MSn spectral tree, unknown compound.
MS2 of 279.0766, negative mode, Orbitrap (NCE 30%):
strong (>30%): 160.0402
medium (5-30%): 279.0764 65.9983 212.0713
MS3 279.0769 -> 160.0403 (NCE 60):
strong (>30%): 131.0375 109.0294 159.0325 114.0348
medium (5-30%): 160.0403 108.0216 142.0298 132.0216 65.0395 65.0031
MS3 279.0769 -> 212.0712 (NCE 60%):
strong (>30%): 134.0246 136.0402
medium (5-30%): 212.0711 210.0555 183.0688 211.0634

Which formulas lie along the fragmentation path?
C16H11N2O3- -(C7H5NO)-> C9H6NO2-
Question: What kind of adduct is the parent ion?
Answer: [M-H]-
Question: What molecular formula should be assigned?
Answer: C16H12N2O3
Question: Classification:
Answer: Cinnamic acids and derivatives / Hydroxycinnamic acids and derivatives
Question: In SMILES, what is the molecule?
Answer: Oc1ccc(C=C(C#N)C(=O)Nc2ccccc2)cc1O
